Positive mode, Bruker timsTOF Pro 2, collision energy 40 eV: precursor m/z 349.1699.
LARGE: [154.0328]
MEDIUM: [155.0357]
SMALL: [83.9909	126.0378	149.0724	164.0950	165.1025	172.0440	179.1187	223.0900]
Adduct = [M+H]+
Formula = C17H24N4O2S
Fragments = 154.0328 C7H8NOS+
Smiles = COc1c(C2CCCN2C(=O)c2csc(C(C)C)n2)c(C)nn1C
Name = 4-[2-(5-methoxy-1,3-dimethyl-1H-pyrazol-4-yl)pyrrolidine-1-carbonyl]-2-(propan-2-yl)-1,3-thiazole
